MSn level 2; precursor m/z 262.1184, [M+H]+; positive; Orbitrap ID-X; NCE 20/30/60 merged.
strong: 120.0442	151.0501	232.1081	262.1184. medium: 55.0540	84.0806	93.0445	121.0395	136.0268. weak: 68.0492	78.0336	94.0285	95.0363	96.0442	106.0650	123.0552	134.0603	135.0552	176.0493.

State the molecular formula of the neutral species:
C13H15N3O3
Neutral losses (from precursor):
CH2O (formaldehyde) to 232.1081
Sum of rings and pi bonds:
8
Suggested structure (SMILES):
c1cc(-c2noc(C3(CC)COC3)n2)c(OC)cn1
